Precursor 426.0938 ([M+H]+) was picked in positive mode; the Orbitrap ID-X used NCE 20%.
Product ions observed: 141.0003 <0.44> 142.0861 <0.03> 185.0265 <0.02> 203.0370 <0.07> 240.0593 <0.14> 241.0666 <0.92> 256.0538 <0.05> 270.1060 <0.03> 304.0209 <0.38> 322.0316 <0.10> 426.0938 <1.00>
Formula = C21H19N3O3S2
Rdbe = 14
Smiles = CCOc1ccccc1S(=O)(=O)Nc1cccc(-c2nc3cccnc3s2)c1C
